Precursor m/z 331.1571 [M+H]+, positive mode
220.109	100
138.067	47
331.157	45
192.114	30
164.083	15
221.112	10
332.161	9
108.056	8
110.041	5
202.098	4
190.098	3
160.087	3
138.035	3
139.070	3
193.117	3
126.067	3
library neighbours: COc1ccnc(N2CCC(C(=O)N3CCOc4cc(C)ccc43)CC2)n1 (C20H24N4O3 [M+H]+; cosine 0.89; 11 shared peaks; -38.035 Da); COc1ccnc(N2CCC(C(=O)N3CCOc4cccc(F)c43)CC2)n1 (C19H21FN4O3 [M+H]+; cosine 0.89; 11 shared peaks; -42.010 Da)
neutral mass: 330.1492
candidate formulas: C11H25Cl2FN6 (-1.1 ppm), C17H19FN4O2 (+1.9 ppm), C14H29ClFO3P (-8.7 ppm), C15H18F4N4 (+9.3 ppm); 50 CHNOPSFCl formulas within 10 ppm
formula: C17H19FN4O2
rdbe: 10
smiles: COc1nccnc1N1CCC(C(=O)Nc2cccc(F)c2)CC1
instrument: Bruker timsTOF Pro 2
collision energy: stepped 20/40/60 eV
ccs: 176.1
